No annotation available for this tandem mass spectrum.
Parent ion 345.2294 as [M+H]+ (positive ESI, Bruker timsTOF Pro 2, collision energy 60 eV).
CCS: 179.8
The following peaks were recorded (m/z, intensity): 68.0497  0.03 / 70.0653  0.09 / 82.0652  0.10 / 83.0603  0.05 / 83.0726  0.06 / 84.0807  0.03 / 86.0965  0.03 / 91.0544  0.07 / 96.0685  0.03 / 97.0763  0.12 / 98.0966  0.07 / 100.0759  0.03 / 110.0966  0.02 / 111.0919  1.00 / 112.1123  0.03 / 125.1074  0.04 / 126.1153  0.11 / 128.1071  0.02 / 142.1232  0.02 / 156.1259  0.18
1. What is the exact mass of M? 344.2212
2. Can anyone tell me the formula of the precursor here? C19H29N4O2+
3. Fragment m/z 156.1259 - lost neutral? C11H13N2O
4. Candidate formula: C19H28N4O2
5. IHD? 8
6. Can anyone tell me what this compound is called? 4-[(3-benzyl-1,2,4-oxadiazol-5-yl)methyl]-2-ethyl-1-(2-methoxyethyl)piperazine
7. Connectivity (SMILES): CCC1CN(Cc2nc(Cc3ccccc3)no2)CCN1CCOC
